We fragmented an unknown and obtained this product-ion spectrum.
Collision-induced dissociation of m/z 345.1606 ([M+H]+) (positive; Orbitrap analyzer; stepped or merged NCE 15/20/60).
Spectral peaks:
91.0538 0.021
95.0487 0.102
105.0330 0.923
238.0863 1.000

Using [M+H]+, the arithmetic 345.1606 - 1.0073 gives 344.1533 Da for M.
Even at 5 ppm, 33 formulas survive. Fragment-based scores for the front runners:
C19H21FN2O3 -0.9 ppm, 100%
C14H22ClFN6O +1.6 ppm, 100%
C22H20N2O2 +2.5 ppm, 100%
C12H18F2N8O2 +3.6 ppm, 100%
C14H24N4O4S +4.4 ppm, 100%
Fragment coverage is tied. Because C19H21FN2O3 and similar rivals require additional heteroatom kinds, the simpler C22H20N2O2 is chosen (+2.5 ppm; RDBE 14).
Proposed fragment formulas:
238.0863 C15H12NO2+, loss of C7H9N
105.0330 C7H5O+, loss of C15H16N2O; benzoyl
Which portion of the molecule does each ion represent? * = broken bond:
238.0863 *C(=O)c1ccccc1N(C)C(=O)c1ccccc1
105.0330 *C(=O)c1ccccc1
Answer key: 2-[benzoyl(methyl)amino]-N-benzylbenzamide (C22H20N2O2); SMILES CN(C(=O)c1ccccc1)c1ccccc1C(=O)NCc1ccccc1
